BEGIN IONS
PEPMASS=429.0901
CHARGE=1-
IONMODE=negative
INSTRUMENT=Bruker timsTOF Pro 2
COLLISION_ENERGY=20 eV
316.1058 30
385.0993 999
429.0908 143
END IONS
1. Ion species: [M-H]-
2. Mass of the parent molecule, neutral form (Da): 430.0963
3. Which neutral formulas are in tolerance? C22H17F3N2O2S (+2.5 ppm), C19H15F5N2O4 (+5.1 ppm), C15H18F4N2O8 (-5.9 ppm), C16H22F3O8P (-7.1 ppm); 303 CHNOPSFCl formulas within 10 ppm
4. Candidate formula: C22H17F3N2O2S
5. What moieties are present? carboxylic acid, tertiary amine, thioether, benzene ring, pyridine, trifluoromethyl
6. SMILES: CN1CC(=Cc2ccc(SC(F)(F)F)cc2)c2nc3ccccc3c(C(=O)O)c2C1
